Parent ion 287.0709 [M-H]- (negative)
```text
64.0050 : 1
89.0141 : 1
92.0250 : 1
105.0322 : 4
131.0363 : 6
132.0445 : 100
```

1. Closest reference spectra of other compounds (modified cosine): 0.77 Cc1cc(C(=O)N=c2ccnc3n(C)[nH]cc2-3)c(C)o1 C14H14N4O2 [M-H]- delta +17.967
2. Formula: C14H13ClN4O
3. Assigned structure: Clc1cc(CNc2cnc3[nH]ncc3c2)cc(OC)c1
4. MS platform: Bruker timsTOF Pro 2
5. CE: 60 eV
6. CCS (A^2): 165.4
